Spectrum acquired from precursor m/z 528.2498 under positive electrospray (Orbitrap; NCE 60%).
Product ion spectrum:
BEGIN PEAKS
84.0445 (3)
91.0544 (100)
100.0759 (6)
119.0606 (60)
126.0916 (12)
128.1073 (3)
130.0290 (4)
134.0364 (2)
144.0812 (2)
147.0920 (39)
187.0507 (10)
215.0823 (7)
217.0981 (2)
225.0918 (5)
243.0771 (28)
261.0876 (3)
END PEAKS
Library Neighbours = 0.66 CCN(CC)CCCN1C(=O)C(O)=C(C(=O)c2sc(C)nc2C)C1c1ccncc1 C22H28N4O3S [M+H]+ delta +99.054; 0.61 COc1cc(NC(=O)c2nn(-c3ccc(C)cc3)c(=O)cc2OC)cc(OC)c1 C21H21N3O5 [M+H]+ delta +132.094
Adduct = [M+H]+
Neutral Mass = 527.2420
Formula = C31H33N3O5
Groups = lactam, ketone, tertiary amine, benzene ring, pyridine, morpholine
Smiles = Cc1cc(C(O)=C2C(=O)C(=O)N(CCCN3CCOCC3)C2c2ccncc2)ccc1OCc1ccccc1
